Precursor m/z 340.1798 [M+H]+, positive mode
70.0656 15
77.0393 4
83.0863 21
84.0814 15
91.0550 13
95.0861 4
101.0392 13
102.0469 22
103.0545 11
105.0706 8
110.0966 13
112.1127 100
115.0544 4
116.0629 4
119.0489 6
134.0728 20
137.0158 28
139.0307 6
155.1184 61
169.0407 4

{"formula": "C17H26ClN3O2", "fragments": "155.1184 C8H15N2O+, 137.0158 C8H6Cl+, 112.1127 C7H14N+, 102.0469 C8H6+, 83.0863 C6H11+", "diagnostic_ions": "91.0550 = benzyl/tropylium; 84.0814 = tetrahydropyridinium (piperidine type)", "smiles": "C1CNCCC1(C)CNC(=O)NC(COC)c1ccc(Cl)cc1", "name": "1-[1-(4-chlorophenyl)-2-methoxyethyl]-3-[(4-methylpiperidin-4-yl)methyl]urea", "instrument": "Bruker timsTOF Pro 2", "collision_energy": "60 eV", "ccs": "184.8"}
